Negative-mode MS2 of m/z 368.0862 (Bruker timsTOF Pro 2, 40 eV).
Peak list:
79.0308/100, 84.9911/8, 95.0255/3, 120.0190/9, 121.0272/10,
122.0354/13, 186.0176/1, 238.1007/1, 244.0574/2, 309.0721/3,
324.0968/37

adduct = [M-H]-
neutral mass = 369.0936
precursor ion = C16H13F3N3O4-
fragments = 324.0968 C15H13F3N3O2-, 122.0354 C5H4N3O-, 120.0190 C5H2N3O-, 84.9911 CF3O-
neutral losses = CO2 (carbon dioxide) to 324.0968
formula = C16H14F3N3O4
rdbe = 10
groups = carboxylic acid, amide, benzene ring, trifluoromethyl
smiles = CC(C)(NC(=O)c1cnc(C(=O)O)cn1)c1ccc(OC(F)(F)F)cc1
